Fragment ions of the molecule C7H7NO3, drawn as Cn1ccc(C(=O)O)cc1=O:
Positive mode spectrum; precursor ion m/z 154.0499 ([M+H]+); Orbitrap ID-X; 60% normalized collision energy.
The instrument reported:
{"mass_to_charge": [42.034,66.034,67.041,78.034,80.049,96.044,108.044,110.060],
 "intensity": [72,49,100,54,47,85,45,62],
 "label": ["","C4H4N+","C4H5N+","C5H4N+","C5H6N+","C5H6NO+","C6H6NO+","C6H8NO+"]}
